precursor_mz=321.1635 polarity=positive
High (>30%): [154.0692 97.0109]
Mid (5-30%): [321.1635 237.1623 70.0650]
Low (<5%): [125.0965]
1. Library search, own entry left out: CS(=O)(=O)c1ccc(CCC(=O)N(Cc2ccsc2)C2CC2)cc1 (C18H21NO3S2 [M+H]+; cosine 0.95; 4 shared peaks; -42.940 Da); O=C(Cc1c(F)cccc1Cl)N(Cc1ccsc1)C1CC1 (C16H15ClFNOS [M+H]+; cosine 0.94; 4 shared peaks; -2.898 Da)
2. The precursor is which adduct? [M+H]+
3. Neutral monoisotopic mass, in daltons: 320.1558
4. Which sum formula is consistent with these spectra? C17H24N2O2S
5. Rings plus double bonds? 7
6. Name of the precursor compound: 1-cyclopropyl-3-{7,7-dimethyl-2-oxabicyclo[3.2.0]heptan-6-yl}-1-[(thiophen-2-yl)methyl]urea
7. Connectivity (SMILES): CC1(C)C(NC(=O)N(Cc2cccs2)C2CC2)C2CCOC21
8. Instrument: Bruker timsTOF Pro 2
9. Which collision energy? 20 eV
10. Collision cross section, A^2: 250.6
